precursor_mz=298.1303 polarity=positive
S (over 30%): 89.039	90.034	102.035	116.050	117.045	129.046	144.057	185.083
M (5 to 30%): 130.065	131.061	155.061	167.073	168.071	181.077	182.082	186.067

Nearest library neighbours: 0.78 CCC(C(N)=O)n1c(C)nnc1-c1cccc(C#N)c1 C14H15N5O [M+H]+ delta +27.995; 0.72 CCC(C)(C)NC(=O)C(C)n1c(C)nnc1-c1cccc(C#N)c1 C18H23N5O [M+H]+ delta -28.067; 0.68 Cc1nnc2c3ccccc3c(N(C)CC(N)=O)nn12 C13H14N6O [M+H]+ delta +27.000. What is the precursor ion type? [M+H]+. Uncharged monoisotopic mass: 297.1226. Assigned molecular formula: C15H15N5O2. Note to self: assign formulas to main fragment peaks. 185.083 C10H9N4+. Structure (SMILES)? Cc1nnc2c3ccccc3c(N3CCCC3C(=O)O)nn12. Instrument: Bruker timsTOF Pro 2. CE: 60 eV. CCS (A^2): 164.8.
